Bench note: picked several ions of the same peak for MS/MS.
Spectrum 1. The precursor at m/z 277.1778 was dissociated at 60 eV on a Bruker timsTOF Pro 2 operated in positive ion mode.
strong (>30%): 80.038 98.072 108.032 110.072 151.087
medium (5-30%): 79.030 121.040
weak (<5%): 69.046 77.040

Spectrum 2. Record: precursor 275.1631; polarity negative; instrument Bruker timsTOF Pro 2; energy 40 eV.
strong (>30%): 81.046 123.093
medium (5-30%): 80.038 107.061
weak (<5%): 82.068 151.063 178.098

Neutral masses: 276.1705 from 277.1778 as [M+H]+, 276.1704 from 275.1631 as [M-H]-.
From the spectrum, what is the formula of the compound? C13H20N6O. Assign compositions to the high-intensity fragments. from the [M+H]+ precursor, 151.087 C8H11N2O+, 110.072 C5H8N3+, 98.072 C4H8N3+, 80.038 C4H4N2+, 79.030 C4H3N2+. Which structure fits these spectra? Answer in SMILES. Cc1nnc(CNC(=O)c2cc(CC(C)C)n[nH]2)n1C.
